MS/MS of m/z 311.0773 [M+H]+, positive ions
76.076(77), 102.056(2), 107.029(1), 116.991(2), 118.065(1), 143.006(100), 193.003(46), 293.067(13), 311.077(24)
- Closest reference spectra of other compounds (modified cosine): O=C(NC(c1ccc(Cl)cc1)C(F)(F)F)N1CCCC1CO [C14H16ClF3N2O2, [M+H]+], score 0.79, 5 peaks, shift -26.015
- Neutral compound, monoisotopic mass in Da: 310.0696
- Which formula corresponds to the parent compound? C12H14ClF3N2O2
- Count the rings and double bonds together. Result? 5
- Which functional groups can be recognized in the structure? alcohol, urea, benzene ring, trifluoromethyl, aryl chloride
- Exam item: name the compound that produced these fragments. 1-[1-(4-chlorophenyl)-2,2,2-trifluoroethyl]-3-(2-hydroxyethyl)-3-methylurea
- 2D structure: CN(CCO)C(=O)NC(c1ccc(Cl)cc1)C(F)(F)F
- Instrument: Bruker timsTOF Pro 2
- Energy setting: stepped 20/40/60 eV
- Collision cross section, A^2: 167.7
